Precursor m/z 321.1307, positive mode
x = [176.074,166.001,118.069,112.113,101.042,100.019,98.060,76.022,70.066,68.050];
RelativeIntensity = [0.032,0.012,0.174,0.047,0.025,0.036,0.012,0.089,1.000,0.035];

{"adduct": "[M+H]+", "candidate_formulas": "C12H24Cl2F2N2O (+0.2 ppm), C13H24N2O3S2 (+1.8 ppm), C12H20F4O5 (-3.9 ppm), C11H13FN10O (-7.4 ppm); 50 CHNOPSFCl formulas within 10 ppm", "formula": "C13H24N2O3S2", "rdbe": "3", "name": "2-methyl-4-[1-(propane-1-sulfonyl)pyrrolidine-2-carbonyl]thiomorpholine", "smiles": "CCCS(=O)(=O)N1CCCC1C(=O)N1CCSC(C)C1", "instrument": "Bruker timsTOF Pro 2", "collision_energy": "60 eV", "ccs": "170.7"}
